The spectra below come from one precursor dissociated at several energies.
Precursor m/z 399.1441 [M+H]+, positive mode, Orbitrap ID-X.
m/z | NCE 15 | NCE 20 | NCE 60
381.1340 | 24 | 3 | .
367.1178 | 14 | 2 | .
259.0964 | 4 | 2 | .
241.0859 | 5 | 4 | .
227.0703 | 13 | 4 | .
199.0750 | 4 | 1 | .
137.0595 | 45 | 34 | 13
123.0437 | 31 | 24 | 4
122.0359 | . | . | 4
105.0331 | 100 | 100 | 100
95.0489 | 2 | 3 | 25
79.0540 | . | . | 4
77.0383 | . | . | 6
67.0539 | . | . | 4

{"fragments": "381.1340 C22H21O6+; 367.1178 C21H19O6+; 227.0703 C14H11O3+; 137.0595 C8H9O2+; 123.0437 C7H7O2+; 105.0331 C7H5O+; 95.0489 C6H7O+", "formula": "C22H22O7", "class": "Benzene and substituted derivatives / Benzoic acids and derivatives", "smiles": "C1(O)C(OC)C=C(COC(=O)c2ccccc2)C(O)C1OC(=O)c1ccccc1", "name": "(5-benzoyloxy-4,6-dihydroxy-3-methoxycyclohexen-1-yl)methyl benzoate"}
